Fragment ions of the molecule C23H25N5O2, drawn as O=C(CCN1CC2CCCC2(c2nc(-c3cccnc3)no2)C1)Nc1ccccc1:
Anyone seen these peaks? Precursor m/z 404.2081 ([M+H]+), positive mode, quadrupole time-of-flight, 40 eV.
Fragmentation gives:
- major: 269.140 [C15H17N4O+]
- moderate: 122.097 [C8H12N+] 132.056 [C7H6N3+]
